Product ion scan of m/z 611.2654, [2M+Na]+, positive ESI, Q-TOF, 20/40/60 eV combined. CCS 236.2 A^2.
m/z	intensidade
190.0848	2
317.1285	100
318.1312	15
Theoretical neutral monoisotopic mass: 294.1380. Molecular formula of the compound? C15H19FN2O3. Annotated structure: CC(C)C(C(=O)Nc1ccc(O)cc1F)N1CCCC1=O.
